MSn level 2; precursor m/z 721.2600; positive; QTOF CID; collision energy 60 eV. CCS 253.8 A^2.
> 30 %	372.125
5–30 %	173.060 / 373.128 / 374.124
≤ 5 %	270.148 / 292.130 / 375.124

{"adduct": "[2M+Na]+", "precursor_ion": "C36H46N2NaO8S2+", "formula": "C18H23NO4S", "groups": "amide; sulfone; benzene ring; furan", "smiles": "CCc1oc2ccccc2c1C(=O)N(C)C1CCCC1S(C)(=O)=O", "name": "2-ethyl-N-(2-methanesulfonylcyclopentyl)-N-methyl-1-benzofuran-3-carboxamide"}
